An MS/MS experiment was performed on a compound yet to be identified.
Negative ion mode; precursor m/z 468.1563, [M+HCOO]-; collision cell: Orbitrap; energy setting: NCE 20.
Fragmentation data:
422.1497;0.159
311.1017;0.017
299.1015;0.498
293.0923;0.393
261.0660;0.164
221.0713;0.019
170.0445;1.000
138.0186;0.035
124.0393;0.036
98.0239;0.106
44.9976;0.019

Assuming [M+HCOO]-, subtracting the adduct gives 468.1563 - 44.9982 = 423.1581 Da for the neutral.
formula_candidates=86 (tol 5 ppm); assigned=C23H22FN3O4; error=-3.2 ppm; rdbe=14
Annotated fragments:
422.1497 C23H21FN3O4-, loss of formic acid from the adduct (CH2O2)
299.1015 C16H15N2O4-, loss of C8H8FNO2
170.0445 C7H8NO4-, loss of C17H15FN2O2
124.0393 C6H6NO2-, loss of C18H17FN2O4
98.0239 C4H4NO2-, loss of C20H19FN2O4
Substructures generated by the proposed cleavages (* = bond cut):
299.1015 *C(=O)CC(*)C(=O)NC(Cc1c[nH]c2ccccc12)C(=O)OC
Best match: EiM08-09419 (C23H22FN3O4), SMILES C1C(=O)N(c2ccccc2F)CC1C(=O)NC(Cc1c[nH]c2ccccc12)C(=O)OC
